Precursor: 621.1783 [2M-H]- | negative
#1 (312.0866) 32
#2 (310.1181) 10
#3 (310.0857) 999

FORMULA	C15H18ClNO4
INSTRUMENT	Bruker timsTOF Pro 2
COLLISION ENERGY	20 eV
CCS	247.3
